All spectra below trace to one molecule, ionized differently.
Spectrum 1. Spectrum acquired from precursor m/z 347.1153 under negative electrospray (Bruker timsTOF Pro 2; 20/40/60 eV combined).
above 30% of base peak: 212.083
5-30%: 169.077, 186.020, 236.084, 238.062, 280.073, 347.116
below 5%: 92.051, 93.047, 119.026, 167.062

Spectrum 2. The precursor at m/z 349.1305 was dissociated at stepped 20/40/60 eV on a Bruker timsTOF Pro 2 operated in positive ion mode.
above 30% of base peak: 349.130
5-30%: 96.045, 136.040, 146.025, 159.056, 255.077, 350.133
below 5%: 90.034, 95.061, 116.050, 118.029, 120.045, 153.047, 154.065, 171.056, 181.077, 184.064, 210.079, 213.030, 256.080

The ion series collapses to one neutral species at 348.1226 from 347.1153 as [M-H]-; 348.1232 from 349.1305 as [M+H]+.
Neutral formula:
C19H16N4O3
Product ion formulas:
from the [M-H]- precursor, 238.062 C13H8N3O2-; 212.083 C12H10N3O-; 169.077 C11H9N2-; 93.047 C5H5N2-; 92.051 C6H6N-
Putative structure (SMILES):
O=C(Nc1ccncc1)c1cccc(NC(=O)c2conc2C2CC2)c1
Which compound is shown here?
3-cyclopropyl-N-{3-[(pyridin-4-yl)carbamoyl]phenyl}-1,2-oxazole-4-carboxamide
